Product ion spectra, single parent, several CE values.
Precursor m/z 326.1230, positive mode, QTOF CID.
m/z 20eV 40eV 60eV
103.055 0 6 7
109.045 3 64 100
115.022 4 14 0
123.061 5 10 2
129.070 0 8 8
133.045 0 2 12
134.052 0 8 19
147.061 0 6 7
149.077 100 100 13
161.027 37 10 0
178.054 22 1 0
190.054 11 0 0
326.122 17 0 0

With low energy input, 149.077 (C10H10F+) is the prominent product ion; with high energy input, 109.045 (C7H6F+) is.
1. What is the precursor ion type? [M+H]+
2. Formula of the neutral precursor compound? C16H20FNO3S
3. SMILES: CC1(c2cccc(F)c2)CC1NC(=O)C1(C)CCCS1(=O)=O
4. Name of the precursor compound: N-[2-(3-fluorophenyl)-2-methylcyclopropyl]-2-methyl-1,1-dioxo-1lambda6-thiolane-2-carboxamide
